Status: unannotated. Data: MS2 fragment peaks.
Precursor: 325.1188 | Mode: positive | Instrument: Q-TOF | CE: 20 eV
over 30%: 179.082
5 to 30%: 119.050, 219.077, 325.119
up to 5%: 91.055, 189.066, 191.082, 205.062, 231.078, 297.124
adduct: [M+H]+
formula: C18H16N2O4
smiles: C(=O)(Nc1cccc(N2CCOC2=O)c1)C1Cc2ccccc2O1
name: N-[3-(2-oxo-1,3-oxazolidin-3-yl)phenyl]-2,3-dihydro-1-benzofuran-2-carboxamide
